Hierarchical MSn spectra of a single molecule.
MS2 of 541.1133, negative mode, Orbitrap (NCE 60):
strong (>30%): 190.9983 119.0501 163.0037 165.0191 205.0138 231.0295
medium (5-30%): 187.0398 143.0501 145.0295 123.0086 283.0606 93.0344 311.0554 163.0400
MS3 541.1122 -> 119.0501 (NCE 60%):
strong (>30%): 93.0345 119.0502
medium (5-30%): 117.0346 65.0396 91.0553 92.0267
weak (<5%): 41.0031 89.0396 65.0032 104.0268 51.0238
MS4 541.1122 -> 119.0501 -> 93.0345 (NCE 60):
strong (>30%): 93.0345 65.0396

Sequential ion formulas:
C30H21O10- -(C22H14O9)-> C8H7O- -(C2H2)-> C6H5O-
Which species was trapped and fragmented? [M-H]-. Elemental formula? C30H22O10. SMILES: O=C1CC(c2ccc(O)cc2)Oc2cc(O)c(-c3c(O)cc(O)c4c3OC(c3ccc(O)cc3)CC4=O)c(O)c21. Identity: Rhusflavone. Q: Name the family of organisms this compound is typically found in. Anacardiaceae.
